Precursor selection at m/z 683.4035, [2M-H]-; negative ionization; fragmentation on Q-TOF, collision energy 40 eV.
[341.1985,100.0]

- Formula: C19H26N4O2
- Precursor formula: C38H51N8O4-
- Product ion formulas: 341.1985 C19H25N4O2-
